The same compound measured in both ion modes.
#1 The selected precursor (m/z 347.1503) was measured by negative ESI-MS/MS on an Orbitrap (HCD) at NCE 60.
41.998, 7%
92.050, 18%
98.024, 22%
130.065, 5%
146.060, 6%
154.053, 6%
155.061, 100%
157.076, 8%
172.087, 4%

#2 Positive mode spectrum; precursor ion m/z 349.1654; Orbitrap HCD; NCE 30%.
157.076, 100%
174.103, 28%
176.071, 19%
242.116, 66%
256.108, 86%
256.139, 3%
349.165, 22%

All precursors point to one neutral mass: 348.1576 from 347.1503 as [M-H]-, 348.1581 from 349.1654 as [M+H]+.
Composition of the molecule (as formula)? C20H20N4O2
Q: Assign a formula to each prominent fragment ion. from the [M-H]- precursor, 157.076 C10H9N2-, 155.061 C10H7N2-, 98.024 C4H4NO2-, 92.050 C6H6N-, 41.998 CNO-
Putative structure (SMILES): Cc1[nH]c2ccccc2c1C=NNC(=O)CCC(=O)Nc1ccccc1
